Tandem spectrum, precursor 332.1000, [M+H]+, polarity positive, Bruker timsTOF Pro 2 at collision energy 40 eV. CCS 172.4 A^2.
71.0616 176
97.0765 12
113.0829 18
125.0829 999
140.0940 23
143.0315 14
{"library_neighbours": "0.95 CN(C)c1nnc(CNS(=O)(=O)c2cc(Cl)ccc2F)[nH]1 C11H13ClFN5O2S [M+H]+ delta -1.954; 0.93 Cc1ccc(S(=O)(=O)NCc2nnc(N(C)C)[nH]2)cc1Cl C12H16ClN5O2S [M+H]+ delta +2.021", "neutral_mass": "331.0915", "formula": "C12H15F2N5O2S", "rdbe": "7", "smiles": "N(C)(C)c1nnc(CNS(=O)(=O)c2c(F)cc(C)cc2F)[nH]1", "name": "N-{[5-(dimethylamino)-4H-1,2,4-triazol-3-yl]methyl}-2,6-difluoro-4-methylbenzene-1-sulfonamide"}
